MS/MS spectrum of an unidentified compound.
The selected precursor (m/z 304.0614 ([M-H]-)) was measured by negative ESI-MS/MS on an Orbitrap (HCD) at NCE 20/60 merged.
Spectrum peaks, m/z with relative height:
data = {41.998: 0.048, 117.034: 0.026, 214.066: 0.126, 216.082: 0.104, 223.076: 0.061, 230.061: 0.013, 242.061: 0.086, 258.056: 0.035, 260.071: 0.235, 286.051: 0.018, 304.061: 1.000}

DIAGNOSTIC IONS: 41.998 = cyanate
FORMULA: C18H11NO4
GROUPS: imide; phenol; benzene ring
SMILES: O=C1NC(=O)c2c(O)c(-c3ccccc3)c(O)c3cccc1c23
